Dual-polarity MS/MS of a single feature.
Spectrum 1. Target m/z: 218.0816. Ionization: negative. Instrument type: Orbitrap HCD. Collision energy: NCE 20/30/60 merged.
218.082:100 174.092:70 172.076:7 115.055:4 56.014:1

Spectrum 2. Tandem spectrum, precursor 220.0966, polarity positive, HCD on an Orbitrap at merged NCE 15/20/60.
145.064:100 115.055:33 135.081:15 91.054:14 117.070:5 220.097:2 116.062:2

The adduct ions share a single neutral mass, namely 219.0889 from 218.0816 as [M-H]-; 219.0893 from 220.0966 as [M+H]+.
Q: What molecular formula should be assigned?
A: C12H13NO3
Q: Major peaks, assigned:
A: from the [M+H]+ precursor, 117.070 C9H9+, 115.055 C9H7+, 91.054 C7H7+
Q: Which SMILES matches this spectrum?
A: O=C(O)CNC(=O)c1ccc2c(c1)CCC2
